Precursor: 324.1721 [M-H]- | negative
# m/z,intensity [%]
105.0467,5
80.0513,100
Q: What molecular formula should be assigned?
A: C19H23N3O2
Q: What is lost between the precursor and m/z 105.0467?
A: C13H17NO2
Q: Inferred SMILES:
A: Cc1[nH]ccc1C(=O)NC1CCN(C(=O)CCc2ccccc2)C1
Q: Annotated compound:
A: 2-methyl-N-[1-(3-phenylpropanoyl)pyrrolidin-3-yl]-1H-pyrrole-3-carboxamide
Q: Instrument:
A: Bruker timsTOF Pro 2
Q: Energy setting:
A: 40 eV
Q: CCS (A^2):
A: 180.8
